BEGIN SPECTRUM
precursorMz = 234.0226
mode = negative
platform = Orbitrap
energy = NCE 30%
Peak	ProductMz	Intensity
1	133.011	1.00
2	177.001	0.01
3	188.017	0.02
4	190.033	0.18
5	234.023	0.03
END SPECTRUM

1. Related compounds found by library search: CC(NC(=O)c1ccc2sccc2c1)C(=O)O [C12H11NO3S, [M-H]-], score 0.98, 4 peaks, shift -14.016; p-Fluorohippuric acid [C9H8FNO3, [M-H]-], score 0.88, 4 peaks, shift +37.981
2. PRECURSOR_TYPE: [M-H]-
3. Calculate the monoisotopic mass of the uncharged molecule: 235.0303
4. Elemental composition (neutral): C11H9NO3S
5. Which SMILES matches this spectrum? O=C(O)CNC(=O)c1ccc2sccc2c1
